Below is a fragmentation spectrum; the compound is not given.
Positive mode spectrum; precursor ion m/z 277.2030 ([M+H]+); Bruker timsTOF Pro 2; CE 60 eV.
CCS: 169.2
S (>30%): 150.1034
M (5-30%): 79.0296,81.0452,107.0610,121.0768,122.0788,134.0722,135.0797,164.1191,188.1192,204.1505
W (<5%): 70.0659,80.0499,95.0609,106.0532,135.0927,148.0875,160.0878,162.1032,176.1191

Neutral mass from [M+H]+: 277.2030 - 1.0073 = 276.1957 Da.
Candidates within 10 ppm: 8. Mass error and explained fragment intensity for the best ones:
C12H25FN4O2 -1.6 ppm, 1%
C15H24N4O +2.6 ppm, 93%
C8H21FN10 +8.2 ppm, 31%
With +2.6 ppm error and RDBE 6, C15H24N4O fits the fragments better than the alternatives.
Annotated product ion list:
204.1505 C12H18N3+, loss of C3H7NO
188.1192 C11H14N3+, loss of C4H11NO
164.1191 C9H14N3+, loss of C6H11NO
150.1034 C8H12N3+, loss of C7H13NO
134.0722 C7H8N3+, loss of C8H17NO
121.0768 C7H9N2+, loss of C8H16N2O
107.0610 C6H7N2+, loss of C9H18N2O
81.0452 C4H5N2+, loss of C11H20N2O
79.0296 C4H3N2+, loss of C11H22N2O
Bond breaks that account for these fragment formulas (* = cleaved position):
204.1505 *C1CCN(c2ccnc(C(C)C)n2)CC1
134.0722 *N(*)c1ccnc(C(C)C)n1
121.0768 *c1ccnc(C(C)C)n1
81.0452 *c1ccnc(*)n1
Our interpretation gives N-methyl-N-{1-[2-(propan-2-yl)pyrimidin-4-yl]piperidin-4-yl}acetamide (C15H24N4O): CC(=O)N(C)C1CCN(c2ccnc(C(C)C)n2)CC1
